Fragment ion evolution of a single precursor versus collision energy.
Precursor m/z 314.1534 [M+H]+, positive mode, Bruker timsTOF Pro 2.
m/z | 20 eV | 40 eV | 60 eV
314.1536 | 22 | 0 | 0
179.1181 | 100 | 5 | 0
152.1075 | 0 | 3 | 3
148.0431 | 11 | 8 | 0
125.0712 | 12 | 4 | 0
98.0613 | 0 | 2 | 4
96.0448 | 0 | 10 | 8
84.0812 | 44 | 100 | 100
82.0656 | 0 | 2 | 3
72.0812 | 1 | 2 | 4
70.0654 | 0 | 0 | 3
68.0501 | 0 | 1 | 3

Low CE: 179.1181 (C10H15N2O+) most intense. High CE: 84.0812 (C5H10N+) most intense.
1. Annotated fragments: 179.1181 C10H15N2O+; 148.0431 C5H10NO2S+; 125.0712 C6H9N2O+; 84.0812 C5H10N+
2. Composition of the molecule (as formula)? C14H23N3O3S
3. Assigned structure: N#CCCCC(=O)N1CCC(S(=O)(=O)N2CCCC2)CC1
4. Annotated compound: 5-oxo-5-[4-(pyrrolidine-1-sulfonyl)piperidin-1-yl]pentanenitrile
